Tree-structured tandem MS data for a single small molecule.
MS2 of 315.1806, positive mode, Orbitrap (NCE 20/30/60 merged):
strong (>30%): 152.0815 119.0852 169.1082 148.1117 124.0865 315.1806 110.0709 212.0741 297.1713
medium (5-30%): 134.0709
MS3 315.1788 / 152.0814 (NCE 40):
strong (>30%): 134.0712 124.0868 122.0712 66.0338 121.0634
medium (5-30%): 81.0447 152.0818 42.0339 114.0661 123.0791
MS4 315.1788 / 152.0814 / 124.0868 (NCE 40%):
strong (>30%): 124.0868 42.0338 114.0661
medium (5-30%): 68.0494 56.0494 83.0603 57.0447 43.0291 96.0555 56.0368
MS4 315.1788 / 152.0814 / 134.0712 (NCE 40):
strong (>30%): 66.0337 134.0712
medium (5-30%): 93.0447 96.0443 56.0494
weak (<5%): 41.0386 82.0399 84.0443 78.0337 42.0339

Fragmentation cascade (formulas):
C17H23N4O2+, minus C10H13NO gives C7H10N3O+, minus CO gives C6H10N3+
C17H23N4O2+, minus C10H13NO gives C7H10N3O+, minus H2O gives C7H8N3+
{"adduct": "[M+H]+", "formula": "C17H22N4O2", "smiles": "Cc1nc(C2COCC2NC(=O)Cc2ccc(C)c(C)c2)n[nH]1"}
